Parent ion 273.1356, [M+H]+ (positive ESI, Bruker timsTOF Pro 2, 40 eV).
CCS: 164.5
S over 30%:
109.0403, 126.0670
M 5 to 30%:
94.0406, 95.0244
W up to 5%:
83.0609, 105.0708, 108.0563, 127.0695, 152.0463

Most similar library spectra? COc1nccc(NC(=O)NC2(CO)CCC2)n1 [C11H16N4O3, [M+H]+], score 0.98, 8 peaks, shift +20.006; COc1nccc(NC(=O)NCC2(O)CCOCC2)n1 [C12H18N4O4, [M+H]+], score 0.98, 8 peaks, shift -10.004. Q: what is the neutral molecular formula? C14H16N4O2. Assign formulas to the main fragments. 126.0670 C5H8N3O+; 109.0403 C5H5N2O+; 95.0244 C4H3N2O+. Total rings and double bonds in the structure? 9. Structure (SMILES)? COc1nccc(NC(=O)NC(C)c2ccccc2)n1. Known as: 3-(2-methoxypyrimidin-4-yl)-1-[(1R)-1-phenylethyl]urea.
